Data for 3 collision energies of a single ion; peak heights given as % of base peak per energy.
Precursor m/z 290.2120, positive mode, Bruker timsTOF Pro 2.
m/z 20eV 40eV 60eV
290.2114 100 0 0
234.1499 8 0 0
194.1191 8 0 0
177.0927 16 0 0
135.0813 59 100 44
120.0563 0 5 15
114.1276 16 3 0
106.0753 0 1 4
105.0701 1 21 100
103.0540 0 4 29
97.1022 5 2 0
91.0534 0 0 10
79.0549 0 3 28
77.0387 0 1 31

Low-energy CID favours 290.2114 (C18H28NO2+), whereas high-energy CID favours 105.0701 (C8H9+).
How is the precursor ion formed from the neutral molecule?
[M+H-H2O]+
Annotated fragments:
177.0927 C11H13O2+, 135.0813 C9H11O+, 120.0563 C8H8O+, 114.1276 C7H16N+, 105.0701 C8H9+, 103.0540 C8H7+, 91.0534 C7H7+, 79.0549 C6H7+
Which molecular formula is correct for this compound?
C18H29NO3
SMILES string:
CCC(NC(=O)CC(C)c1ccccc1OC)C(O)C(C)C
Can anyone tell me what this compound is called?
N-(4-hydroxy-5-methylhexan-3-yl)-3-(2-methoxyphenyl)butanamide
